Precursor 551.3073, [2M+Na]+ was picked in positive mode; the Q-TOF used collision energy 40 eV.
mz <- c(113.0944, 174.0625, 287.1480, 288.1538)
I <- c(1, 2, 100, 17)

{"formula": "C13H20N4O2", "fragments": "287.1480 C13H20N4NaO2+", "groups": "amide, pyrazole", "smiles": "Cn1cc(NC(=O)CCNC(=O)C2CCCC2)cn1"}
